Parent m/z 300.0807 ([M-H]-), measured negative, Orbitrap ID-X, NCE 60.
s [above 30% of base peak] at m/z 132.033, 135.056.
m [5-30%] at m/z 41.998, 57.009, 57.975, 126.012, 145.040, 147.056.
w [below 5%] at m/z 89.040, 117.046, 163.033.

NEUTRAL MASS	301.0885
PRECURSOR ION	C15H14N3O2S-
FRAGMENTS	135.056 C7H7N2O-; 57.009 CHN2O-; 41.998 CNO-
DIAGNOSTIC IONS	41.998 = cyanate
FORMULA	C15H15N3O2S
RDBE	10
GROUPS	amide, methoxy, aniline nitrogen, benzene ring
NAME	2-benzoyl-N-(2-methoxyphenyl)hydrazinecarbothioamide
SMILES	COc1ccccc1NC(=S)NNC(=O)c1ccccc1
